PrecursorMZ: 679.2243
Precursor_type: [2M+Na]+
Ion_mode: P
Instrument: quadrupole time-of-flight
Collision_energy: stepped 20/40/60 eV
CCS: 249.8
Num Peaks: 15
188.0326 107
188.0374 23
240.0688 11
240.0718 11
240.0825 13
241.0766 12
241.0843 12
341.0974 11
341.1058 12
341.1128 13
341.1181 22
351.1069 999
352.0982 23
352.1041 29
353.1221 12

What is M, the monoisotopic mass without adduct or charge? 328.1172
Which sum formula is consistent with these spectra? C16H16N4O4
What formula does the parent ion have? C32H32N8NaO8+
Assigned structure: Cc1oc2ncnc(NC(=O)CCNC(=O)c3ccco3)c2c1C
